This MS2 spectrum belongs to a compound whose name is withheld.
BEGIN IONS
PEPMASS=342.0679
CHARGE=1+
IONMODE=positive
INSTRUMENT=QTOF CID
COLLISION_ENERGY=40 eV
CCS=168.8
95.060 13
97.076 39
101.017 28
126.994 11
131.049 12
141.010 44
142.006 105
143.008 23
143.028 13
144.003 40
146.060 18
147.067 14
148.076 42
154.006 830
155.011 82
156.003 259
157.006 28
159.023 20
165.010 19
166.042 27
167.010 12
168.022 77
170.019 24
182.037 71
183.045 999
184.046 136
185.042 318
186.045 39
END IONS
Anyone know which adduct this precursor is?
[M+H]+
What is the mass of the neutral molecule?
341.0601
Calculated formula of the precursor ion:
C14H17ClN3O3S+
What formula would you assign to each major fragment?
168.022 C8H7ClNO+, 154.006 C7H5ClNO+, 142.006 C6H5ClNO+
The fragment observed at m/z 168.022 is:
C8H7ClNO+
Loss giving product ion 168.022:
C6H10N2O2S
Which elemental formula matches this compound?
C14H16ClN3O3S
How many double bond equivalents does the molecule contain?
8
Which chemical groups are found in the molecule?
aniline nitrogen; sulfonamide; benzene ring; imidazole; aryl chloride
Suggested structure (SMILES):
Cc1nc(S(=O)(=O)N2CC(C)Oc3c(Cl)cccc32)cn1C
What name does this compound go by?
8-chloro-4-[(1,2-dimethyl-1H-imidazol-4-yl)sulfonyl]-2-methyl-3,4-dihydro-2H-1,4-benzoxazine
